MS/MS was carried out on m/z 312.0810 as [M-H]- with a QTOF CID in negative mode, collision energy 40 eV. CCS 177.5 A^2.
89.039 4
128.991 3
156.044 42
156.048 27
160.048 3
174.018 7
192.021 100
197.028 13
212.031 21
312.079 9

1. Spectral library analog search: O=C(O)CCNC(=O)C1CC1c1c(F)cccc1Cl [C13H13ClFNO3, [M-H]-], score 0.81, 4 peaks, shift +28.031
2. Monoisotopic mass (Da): 313.0881
3. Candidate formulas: C15H17ClFNO3 (+0.6 ppm), C13H14ClF2N5 (-7.4 ppm), C10H13FN7O2P (+9.7 ppm); 51 CHNOPSFCl formulas within 10 ppm
4. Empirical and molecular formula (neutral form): C15H17ClFNO3
5. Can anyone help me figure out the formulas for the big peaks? 192.021 C10H7ClNO-; 89.039 C7H5-
6. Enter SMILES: CC(C)(CNC(=O)C1CC1c1c(F)cccc1Cl)C(=O)O
